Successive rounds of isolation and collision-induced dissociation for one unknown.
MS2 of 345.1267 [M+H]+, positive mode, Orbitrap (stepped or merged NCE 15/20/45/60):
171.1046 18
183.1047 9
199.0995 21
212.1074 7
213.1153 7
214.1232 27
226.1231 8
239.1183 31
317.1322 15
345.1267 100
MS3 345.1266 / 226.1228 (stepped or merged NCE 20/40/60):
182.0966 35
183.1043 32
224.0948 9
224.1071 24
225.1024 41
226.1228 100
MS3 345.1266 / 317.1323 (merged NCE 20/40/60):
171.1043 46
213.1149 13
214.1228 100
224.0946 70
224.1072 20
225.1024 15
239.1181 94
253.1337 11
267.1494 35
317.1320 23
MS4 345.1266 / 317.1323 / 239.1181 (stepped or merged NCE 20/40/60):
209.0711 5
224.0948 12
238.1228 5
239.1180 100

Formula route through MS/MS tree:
C18H21N2O3S+, minus CO gives C17H21N2O2S+, minus C2H6OS gives C15H15N2O+
What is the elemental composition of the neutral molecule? C18H20N2O3S. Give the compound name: 4-(2-cyclopropyl-6-methoxyquinoline-4-carbonyl)-1lambda4-thiomorpholin-1-one. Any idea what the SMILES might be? c12ccc(OC)cc1c(C(=O)N1CC[S+]([O-])CC1)cc(C1CC1)n2.
